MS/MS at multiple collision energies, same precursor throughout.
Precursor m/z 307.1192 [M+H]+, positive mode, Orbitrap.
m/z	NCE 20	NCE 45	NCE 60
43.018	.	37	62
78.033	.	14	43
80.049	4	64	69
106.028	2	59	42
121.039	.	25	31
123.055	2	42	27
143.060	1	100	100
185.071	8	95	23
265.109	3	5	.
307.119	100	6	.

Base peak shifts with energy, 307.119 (C17H15N4O2+) first, then 143.060 (C9H7N2+) at the top of the ramp.
1. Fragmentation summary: 185.071 C11H9N2O+; 143.060 C9H7N2+; 123.055 C6H7N2O+; 121.039 C6H5N2O+; 106.028 C6H4NO+; 80.049 C5H6N+; 78.033 C5H4N+; 43.018 C2H3O+
2. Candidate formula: C17H14N4O2
3. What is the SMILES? CC(=O)c1ccc2[nH]cc(C=NNC(=O)c3ccncc3)c2c1
